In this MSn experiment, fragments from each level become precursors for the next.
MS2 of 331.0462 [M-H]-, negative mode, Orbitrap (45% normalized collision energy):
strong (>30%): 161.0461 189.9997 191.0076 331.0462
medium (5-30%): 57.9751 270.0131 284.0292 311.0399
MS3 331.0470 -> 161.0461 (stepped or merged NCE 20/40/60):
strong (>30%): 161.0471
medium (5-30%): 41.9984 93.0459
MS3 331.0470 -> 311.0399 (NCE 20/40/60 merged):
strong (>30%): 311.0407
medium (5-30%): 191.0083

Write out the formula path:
C15H9F2N4OS- -(FH)-> C15H8FN4OS-
Question: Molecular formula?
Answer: C15H10F2N4OS
Question: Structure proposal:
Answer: Cc1cncc(C(=O)Nc2nc(-c3ccc(F)cc3F)cs2)n1
